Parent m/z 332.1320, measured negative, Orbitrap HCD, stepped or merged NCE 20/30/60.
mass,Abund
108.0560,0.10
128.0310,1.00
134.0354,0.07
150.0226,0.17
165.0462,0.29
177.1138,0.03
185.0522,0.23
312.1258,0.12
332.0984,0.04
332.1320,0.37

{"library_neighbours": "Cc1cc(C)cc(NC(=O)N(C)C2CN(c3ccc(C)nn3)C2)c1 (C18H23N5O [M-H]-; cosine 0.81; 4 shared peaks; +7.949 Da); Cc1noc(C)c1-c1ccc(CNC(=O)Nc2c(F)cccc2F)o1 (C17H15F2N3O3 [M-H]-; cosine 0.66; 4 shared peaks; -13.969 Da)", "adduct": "[M-H]-", "candidate_formulas": "C19H16FN5 (+0.9 ppm), C10H19N7O6 (-1.2 ppm), C16H17F2N5O (-2.5 ppm), C18H21ClFN3 (-4.6 ppm), C9H22F2N5O4P (+4.6 ppm); 24 CHNOPSFCl formulas within 5 ppm", "formula": "C16H17F2N5O", "fragments": "312.1258 C16H15FN5O-, 177.1138 C9H13N4-, 128.0310 C6H4F2N-, 108.0560 C5H6N3-", "groups": "urea, benzene ring, aryl fluoride", "name": "1-(2,6-difluorophenyl)-3-methyl-3-[1-(6-methylpyridazin-3-yl)azetidin-3-yl]urea", "smiles": "Cc1ccc(N2CC(N(C)C(=O)Nc3c(F)cccc3F)C2)nn1"}
